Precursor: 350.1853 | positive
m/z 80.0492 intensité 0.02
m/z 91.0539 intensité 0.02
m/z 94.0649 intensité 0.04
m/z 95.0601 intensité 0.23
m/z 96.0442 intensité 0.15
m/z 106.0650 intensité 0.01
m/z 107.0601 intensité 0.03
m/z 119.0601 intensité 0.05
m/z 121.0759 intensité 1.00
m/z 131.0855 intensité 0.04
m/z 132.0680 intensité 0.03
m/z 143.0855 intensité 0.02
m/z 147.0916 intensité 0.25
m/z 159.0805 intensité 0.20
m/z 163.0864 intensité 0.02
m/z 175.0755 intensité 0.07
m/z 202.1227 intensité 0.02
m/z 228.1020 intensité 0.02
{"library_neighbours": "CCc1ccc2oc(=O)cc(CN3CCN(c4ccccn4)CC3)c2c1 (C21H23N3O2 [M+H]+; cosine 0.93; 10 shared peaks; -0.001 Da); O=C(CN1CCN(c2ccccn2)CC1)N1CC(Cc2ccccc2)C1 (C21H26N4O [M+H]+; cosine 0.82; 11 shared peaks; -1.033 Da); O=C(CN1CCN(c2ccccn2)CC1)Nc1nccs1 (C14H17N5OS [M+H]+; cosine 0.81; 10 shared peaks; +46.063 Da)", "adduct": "[M+H]+", "candidate_formulas": "C16H23F4N3O (+0.9 ppm), C13H24F5N3O2 (-2.4 ppm), C21H23N3O2 (-2.9 ppm), C14H28F4NO2P (-3.9 ppm); 19 CHNOPSFCl formulas within 5 ppm", "formula": "C21H23N3O2", "fragments": "175.0755 C11H11O2+; 159.0805 C11H11O+; 147.0916 C9H11N2+; 131.0855 C10H11+; 121.0759 C7H9N2+; 119.0601 C7H7N2+; 95.0601 C5H7N2+", "rdbe": "12", "class": "Diazinanes", "smiles": "Cc1cc(C)c2c(CN3CCN(c4ccccn4)CC3)cc(=O)oc2c1", "instrument": "Orbitrap ID-X", "collision_energy": "NCE 60%"}
